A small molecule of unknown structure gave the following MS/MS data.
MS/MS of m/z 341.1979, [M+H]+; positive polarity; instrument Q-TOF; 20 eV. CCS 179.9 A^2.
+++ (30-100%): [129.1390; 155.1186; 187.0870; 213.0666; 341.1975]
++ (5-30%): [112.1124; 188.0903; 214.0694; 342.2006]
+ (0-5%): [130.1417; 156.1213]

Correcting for [M+H]+, the parent compound comes out at 341.1979 - 1.0073 = 340.1906 Da.
Got 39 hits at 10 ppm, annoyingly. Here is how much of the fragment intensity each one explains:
C10H26FN8O2P +1.7 ppm, 90%
C19H24N4O2 +2.1 ppm, 88%
C9H22F2N10O2 +3.2 ppm, 88%
Coverage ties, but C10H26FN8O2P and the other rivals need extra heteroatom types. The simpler C19H24N4O2 is right (+2.1 ppm; RDBE 10).
Fragments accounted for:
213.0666 C12H9N2O2+, loss of C7H16N2
187.0870 C11H11N2O+, loss of C8H14N2O
155.1186 C8H15N2O+, loss of C11H10N2O
129.1390 C7H17N2+, loss of C12H8N2O2
112.1124 C7H14N+, loss of C12H11N3O2
Each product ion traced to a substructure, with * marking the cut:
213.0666 *C(=O)Nc1cccc(Oc2ccccc2)n1
187.0870 *Nc1cccc(Oc2ccccc2)n1
155.1186 *C(=O)NCC1CC(N(C)C)C1
129.1390 *NCC1CC(N(C)C)C1
We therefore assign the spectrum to CN(C)C1CC(CNC(=O)Nc2cccc(Oc3ccccc3)n2)C1, a compound of formula C19H24N4O2.
